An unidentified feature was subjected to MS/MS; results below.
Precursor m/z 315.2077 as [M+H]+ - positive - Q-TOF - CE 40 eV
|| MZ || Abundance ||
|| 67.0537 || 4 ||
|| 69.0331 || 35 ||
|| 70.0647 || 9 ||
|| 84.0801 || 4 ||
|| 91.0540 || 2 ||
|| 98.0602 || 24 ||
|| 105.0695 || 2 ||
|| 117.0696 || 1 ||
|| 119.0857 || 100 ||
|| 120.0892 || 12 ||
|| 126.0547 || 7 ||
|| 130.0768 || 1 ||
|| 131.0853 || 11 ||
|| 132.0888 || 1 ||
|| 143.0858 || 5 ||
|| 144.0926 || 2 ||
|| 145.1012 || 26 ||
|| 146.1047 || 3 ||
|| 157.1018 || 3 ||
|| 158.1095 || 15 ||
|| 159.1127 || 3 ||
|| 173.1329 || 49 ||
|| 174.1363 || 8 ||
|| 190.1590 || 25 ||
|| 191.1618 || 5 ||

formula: C19H26N2O2
smiles: C1CCCN(C(=O)CNC(=O)C2CC2)C1c1cccc(C)c1C
name: N-{2-[2-(2,3-dimethylphenyl)piperidin-1-yl]-2-oxoethyl}cyclopropanecarboxamide
